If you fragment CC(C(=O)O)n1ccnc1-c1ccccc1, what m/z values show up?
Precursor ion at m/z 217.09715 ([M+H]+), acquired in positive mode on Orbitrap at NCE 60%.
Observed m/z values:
# mz,Abundance,Annotation
42.03365,0.09,
68.04910,0.02,
91.05383,0.14,
95.04869,0.05,
97.00723,0.05,
104.04907,0.34,
117.05694,0.22,
118.06472,0.09,
130.06480,0.03,
144.06781,0.19,C9H8N2+
145.07561,1.00,C9H9N2+
157.07555,0.02,C10H9N2+
171.09131,0.12,C11H11N2+
